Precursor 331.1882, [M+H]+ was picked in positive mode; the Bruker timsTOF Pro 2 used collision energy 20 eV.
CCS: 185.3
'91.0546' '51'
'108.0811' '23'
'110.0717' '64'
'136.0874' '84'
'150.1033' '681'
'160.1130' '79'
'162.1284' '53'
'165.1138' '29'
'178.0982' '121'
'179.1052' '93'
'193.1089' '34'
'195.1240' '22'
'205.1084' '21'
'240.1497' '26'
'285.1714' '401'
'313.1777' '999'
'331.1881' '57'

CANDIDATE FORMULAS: C16H22N6O2 (+1.5 ppm), C14H27N4O3P (-3.5 ppm), C9H27FN8S2 (+7.6 ppm); 36 CHNOPSFCl formulas within 10 ppm
FORMULA: C16H22N6O2
SMILES: Cn1cc(N2CCCC(n3cc(CC(O)C4CC4)nn3)C2=O)cn1
